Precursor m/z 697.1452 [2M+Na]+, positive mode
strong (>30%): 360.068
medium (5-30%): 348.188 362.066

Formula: C16H16FNO4S
Instrument: Bruker timsTOF Pro 2
Collision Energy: 20/40/60 eV combined
Ccs: 265.0
